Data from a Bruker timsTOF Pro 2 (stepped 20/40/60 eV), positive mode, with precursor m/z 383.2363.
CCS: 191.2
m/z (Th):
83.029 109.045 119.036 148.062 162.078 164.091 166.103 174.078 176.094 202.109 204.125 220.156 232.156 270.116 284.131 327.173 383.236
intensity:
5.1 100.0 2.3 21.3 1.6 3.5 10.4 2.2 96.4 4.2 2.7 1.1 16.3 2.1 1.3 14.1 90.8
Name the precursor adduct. [M+H]+
What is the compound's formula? C21H27FN6
What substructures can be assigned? tertiary amine, aniline nitrogen, benzene ring, pyrazole, pyrimidine, aryl fluoride
Resolved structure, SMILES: CC(C)(C)n1ncc2c(N3CCCN(Cc4ccc(F)cc4)CC3)ncnc21
